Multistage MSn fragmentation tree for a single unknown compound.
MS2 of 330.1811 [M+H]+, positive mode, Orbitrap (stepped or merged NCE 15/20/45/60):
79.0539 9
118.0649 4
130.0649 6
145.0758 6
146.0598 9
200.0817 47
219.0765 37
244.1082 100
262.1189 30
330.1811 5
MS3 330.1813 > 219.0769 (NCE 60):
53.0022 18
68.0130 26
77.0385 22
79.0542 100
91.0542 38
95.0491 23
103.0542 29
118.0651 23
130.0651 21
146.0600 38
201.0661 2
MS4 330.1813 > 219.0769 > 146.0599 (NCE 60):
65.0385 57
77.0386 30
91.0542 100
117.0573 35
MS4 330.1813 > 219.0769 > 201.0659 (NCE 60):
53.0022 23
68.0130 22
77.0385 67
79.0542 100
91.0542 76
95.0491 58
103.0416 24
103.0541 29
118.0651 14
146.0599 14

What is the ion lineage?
C18H24N3O3+ -(C7H13N)-> C11H11N2O3+ -(H2O)-> C11H9N2O2+
1. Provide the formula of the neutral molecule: C18H23N3O3
2. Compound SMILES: CCC1(C)COCCN1C(=O)c1cc(=O)n(-c2ccc(C)cc2)[nH]1
